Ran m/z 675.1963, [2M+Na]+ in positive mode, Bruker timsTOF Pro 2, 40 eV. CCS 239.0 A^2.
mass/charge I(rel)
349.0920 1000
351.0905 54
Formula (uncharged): C15H19ClN2O4.
